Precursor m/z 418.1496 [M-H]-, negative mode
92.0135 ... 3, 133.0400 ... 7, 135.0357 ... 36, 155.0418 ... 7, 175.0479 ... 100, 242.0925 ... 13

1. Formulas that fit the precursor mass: C20H20F3N5O2 (-0.1 ppm), C12H22ClF4N9O (-0.8 ppm), C25H23ClFN3 (+1.0 ppm), C17H30ClN5OS2 (-2.8 ppm), C14H31ClN3O7P (-4.6 ppm); 70 CHNOPSFCl formulas within 5 ppm
2. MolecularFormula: C20H20F3N5O2
3. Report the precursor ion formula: C20H19F3N5O2-
4. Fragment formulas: 242.0925 C13H12N3O2-
5. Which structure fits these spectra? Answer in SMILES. CN(c1ncccc1C(F)(F)F)C1CCCN(C(=O)c2cc(-c3ccco3)[nH]n2)C1
6. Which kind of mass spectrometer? Orbitrap ID-X
7. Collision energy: 60% (normalized)
